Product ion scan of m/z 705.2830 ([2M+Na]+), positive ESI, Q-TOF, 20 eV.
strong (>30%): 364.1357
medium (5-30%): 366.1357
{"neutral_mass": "341.1461", "formula": "C17H24FNO3S"}
